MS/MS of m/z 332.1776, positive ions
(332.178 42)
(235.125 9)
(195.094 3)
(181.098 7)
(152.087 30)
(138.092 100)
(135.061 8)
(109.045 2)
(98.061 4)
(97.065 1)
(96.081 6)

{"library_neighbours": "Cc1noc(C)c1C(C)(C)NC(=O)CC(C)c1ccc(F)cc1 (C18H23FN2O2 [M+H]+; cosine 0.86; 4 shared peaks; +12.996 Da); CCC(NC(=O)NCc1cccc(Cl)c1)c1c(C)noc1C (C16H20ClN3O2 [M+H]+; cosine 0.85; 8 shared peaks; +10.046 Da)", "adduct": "[M+H]+", "formula": "C18H22FN3O2", "fragments": "235.125 C13H16FN2O+; 195.094 C10H12FN2O+; 181.098 C9H13N2O2+; 152.087 C9H11FN+; 138.092 C8H12NO+; 135.061 C9H8F+; 98.061 C5H8NO+; 96.081 C6H10N+", "rdbe": "9", "smiles": "CCC(NC(=O)NC1CC1c1cccc(F)c1)c1c(C)noc1C", "instrument": "Bruker timsTOF Pro 2", "collision_energy": "20 eV", "ccs": "180.3"}
